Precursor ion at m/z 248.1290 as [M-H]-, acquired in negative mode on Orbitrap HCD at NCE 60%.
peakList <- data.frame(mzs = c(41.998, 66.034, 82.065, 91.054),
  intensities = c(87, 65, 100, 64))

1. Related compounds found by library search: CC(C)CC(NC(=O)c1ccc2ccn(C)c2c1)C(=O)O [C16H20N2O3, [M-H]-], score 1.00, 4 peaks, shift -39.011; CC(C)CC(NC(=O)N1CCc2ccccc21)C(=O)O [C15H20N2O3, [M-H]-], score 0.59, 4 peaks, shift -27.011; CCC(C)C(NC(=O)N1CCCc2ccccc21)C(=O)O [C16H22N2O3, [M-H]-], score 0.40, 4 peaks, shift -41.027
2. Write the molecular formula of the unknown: C14H19NO3
3. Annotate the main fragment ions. 41.998 CNO-
4. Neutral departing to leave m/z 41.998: C13H18O2
5. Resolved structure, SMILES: Cc1cccc(C(=O)NC(CC(C)C)C(=O)O)c1
